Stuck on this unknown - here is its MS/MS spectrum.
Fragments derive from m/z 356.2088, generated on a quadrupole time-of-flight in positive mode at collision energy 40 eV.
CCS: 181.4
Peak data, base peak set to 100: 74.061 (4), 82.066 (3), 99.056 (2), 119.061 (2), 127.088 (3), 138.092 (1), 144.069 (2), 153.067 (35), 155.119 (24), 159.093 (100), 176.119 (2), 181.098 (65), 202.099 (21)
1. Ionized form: [M+H]+
2. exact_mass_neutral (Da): 355.2008
3. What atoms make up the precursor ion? C19H26N5O2+
4. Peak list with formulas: 181.098 C9H13N2O2+; 159.093 C10H11N2+; 153.067 C7H9N2O2+
5. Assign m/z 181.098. C9H13N2O2+
6. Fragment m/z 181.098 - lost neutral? C10H13N3
7. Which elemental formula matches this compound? C19H25N5O2
8. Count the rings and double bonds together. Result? 10
9. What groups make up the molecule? amide; urea; benzene ring; pyrazole
10. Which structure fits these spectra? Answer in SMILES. Cn1nc(CCNC(=O)N2CC(NC(=O)C3CCC3)C2)c2ccccc21
11. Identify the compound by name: 3-cyclobutaneamido-N-[2-(1-methyl-1H-indazol-3-yl)ethyl]azetidine-1-carboxamide
